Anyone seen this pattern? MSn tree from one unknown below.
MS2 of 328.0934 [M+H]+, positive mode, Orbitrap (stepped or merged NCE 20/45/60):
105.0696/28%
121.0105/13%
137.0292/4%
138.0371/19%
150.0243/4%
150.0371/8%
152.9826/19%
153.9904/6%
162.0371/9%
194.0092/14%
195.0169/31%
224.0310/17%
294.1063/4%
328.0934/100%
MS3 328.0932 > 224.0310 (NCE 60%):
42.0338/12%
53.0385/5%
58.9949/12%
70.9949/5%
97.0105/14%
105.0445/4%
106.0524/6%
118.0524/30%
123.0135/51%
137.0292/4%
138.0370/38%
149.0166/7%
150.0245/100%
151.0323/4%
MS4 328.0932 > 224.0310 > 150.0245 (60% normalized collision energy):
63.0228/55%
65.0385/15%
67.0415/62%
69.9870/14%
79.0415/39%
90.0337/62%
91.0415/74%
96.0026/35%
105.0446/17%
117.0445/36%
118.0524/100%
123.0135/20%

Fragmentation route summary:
C17H18N3S2+ -(C8H8)-> C9H10N3S2+
- Predicted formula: C17H17N3S2
- Give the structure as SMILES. Cc1nc(C)c(-c2ccc(SCc3ccccc3C)nn2)s1
